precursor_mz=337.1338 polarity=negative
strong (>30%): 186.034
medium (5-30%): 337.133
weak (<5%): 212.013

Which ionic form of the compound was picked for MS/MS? [M-H]-
Neutral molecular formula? C15H22N4O3S
Give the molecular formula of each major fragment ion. 186.034 C6H8N3O2S-
Mass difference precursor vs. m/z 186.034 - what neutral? C9H13NO
Structural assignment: CNS(=O)(=O)c1ccc(NC(=O)NCC2(C3CC3)CCC2)nc1
Instrument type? Bruker timsTOF Pro 2
Energy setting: 20 eV
CCS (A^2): 197.7
